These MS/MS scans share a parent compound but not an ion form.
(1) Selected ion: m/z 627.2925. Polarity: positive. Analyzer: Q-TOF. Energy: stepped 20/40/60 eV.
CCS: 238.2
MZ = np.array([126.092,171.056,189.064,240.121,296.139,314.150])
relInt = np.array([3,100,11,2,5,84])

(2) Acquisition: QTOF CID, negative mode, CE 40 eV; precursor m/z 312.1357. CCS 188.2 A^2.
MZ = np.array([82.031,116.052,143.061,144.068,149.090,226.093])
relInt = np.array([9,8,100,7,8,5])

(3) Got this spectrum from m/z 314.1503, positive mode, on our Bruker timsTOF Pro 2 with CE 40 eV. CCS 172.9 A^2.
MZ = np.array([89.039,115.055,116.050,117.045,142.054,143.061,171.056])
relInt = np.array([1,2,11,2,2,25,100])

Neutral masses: 313.1426 from 627.2925 as [2M+H]+; 313.1430 from 312.1357 as [M-H]-; 313.1430 from 314.1503 as [M+H]+.
1. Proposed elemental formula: C17H19N3O3
2. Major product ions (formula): from the [2M+H]+ precursor, 314.150 C17H20N3O3+; 296.139 C17H18N3O2+; 171.056 C10H7N2O+
3. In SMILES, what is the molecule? CC(CN(C(=O)c1ccc(-n2cccn2)cc1)C1CC1)C(=O)O
